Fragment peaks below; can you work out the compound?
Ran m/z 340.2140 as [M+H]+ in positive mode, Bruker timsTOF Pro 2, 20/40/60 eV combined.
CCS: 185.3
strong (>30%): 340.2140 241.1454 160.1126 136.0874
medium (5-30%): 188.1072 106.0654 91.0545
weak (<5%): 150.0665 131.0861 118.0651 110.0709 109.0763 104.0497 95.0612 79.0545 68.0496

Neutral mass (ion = [M+H]+): 340.2140 - 1.0073 = 339.2067 Da.
The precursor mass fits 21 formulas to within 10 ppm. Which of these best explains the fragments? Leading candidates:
C16H26FN5O2 -1.0 ppm, 78%
C19H25N5O +2.4 ppm, 99%
C17H30N3O2P -2.5 ppm, 79%
C16H29N5OS -7.5 ppm, 78%
Fragment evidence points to C19H25N5O; deviation +2.4 ppm, 10 rings plus double bonds.
The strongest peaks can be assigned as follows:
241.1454 C14H17N4+, loss of C5H9NO
188.1072 C12H14NO+, loss of C7H12N4
160.1126 C11H14N+, loss of C8H12N4O
136.0874 C7H10N3+, loss of C12H16N2O
118.0651 C8H8N+, loss of C11H18N4O
106.0654 C7H8N+, loss of C12H18N4O
91.0545 C7H7+, loss of C12H19N5O; benzyl/tropylium
Fragment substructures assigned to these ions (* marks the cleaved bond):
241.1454 *C(NC1CCc2nc(C)nn2C1)c1ccccc1
188.1072 *C(C(=O)N1CCCC1)c1ccccc1
136.0874 *C1CCc2nc(C)nn2C1
106.0654 *NC(*)c1ccccc1
Formula C19H25N5O - structure Cc1nc2n(n1)CC(NC(C(=O)N1CCCC1)c1ccccc1)CC2.
No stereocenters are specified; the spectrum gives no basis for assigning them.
